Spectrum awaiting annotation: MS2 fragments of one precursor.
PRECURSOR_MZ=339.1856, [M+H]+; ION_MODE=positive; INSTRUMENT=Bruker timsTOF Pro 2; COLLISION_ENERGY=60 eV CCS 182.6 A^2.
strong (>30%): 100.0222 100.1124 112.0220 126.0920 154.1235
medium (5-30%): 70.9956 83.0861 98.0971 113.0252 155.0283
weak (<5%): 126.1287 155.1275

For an [M+H]+ ion, the uncharged species has mass 339.1856 - 1.0073 = 338.1783 Da.
At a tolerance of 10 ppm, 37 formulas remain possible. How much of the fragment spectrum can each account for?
C13H27FN4O3S -1.4 ppm, 95%
C16H26N4O2S +2.0 ppm, 97%
C9H23FN10OS +6.6 ppm, 97%
Fragment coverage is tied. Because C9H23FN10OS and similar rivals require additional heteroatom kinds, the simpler C16H26N4O2S is chosen (+2.0 ppm; RDBE 6).
Explaining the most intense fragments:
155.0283 C6H7N2OS+, loss of C10H20N2O
154.1235 C9H16NO+, loss of C7H11N3OS
126.1287 C8H16N+, loss of C8H11N3O2S
126.0920 C7H12NO+, loss of C9H15N3OS
112.0220 C5H6NS+, loss of C11H21N3O2
100.1124 C6H14N+, loss of C10H13N3O2S
100.0222 C4H6NS+, loss of C12H21N3O2
98.0971 C6H12N+, loss of C10H15N3O2S
83.0861 C6H11+, loss of C10H16N4O2S
Identified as 1-[3-(azepan-1-yl)-3-oxopropyl]-3-methyl-3-[(2-methyl-1,3-thiazol-5-yl)methyl]urea (C16H26N4O2S); SMILES: Cc1ncc(CN(C)C(=O)NCCC(=O)N2CCCCCC2)s1
